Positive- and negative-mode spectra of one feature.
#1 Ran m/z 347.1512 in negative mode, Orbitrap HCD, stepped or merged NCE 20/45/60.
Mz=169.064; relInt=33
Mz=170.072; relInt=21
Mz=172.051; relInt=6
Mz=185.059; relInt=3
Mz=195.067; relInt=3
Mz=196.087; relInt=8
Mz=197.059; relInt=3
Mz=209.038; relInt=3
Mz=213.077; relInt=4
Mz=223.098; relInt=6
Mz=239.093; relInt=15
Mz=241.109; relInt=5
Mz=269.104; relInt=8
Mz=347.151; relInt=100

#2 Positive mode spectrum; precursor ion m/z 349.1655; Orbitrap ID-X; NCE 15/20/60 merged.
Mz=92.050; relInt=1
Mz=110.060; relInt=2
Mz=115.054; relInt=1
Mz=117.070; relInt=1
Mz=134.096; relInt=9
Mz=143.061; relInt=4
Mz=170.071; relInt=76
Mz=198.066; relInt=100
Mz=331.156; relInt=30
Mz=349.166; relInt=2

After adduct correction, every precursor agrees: 348.1585 from 347.1512 as [M-H]-; 348.1582 from 349.1655 as [M+H]+.
Identify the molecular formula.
C20H20N4O2
Major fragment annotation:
from the [M+H]+ precursor, 331.156 C20H19N4O+; 198.066 C11H8N3O+; 170.071 C10H8N3+; 143.061 C9H7N2+; 134.096 C9H12N+
In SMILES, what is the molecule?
CC(NC(=O)c1ccc(Nc2ncccn2)cc1)C(O)c1ccccc1
